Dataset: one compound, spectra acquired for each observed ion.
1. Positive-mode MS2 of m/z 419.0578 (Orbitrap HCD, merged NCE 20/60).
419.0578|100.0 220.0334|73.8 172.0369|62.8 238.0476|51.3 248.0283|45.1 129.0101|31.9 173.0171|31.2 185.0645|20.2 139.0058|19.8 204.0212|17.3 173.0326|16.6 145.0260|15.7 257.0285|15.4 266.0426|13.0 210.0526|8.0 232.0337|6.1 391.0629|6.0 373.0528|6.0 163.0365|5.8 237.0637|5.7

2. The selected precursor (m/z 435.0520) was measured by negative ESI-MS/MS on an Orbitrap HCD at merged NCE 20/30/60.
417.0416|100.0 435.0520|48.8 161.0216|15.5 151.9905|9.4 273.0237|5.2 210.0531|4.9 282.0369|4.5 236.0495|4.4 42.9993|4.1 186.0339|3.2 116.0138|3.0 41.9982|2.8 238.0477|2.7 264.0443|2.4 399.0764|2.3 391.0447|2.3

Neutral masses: 436.0611 from 419.0578 as [M+H-H2O]+, 436.0593 from 435.0520 as [M-H]-.
Q: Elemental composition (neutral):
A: C19H13BClF3N2O4
Q: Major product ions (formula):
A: from the [M-H]- precursor, 417.0416 C19H10BClF3N2O3-, 151.9905 C7H3ClNO-
Q: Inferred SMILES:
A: O=C(Nc1ccc(Cl)cc1B(O)O)c1ccc(Oc2ccc(C(F)(F)F)cc2)nc1
Q: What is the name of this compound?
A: HSL-IN-1
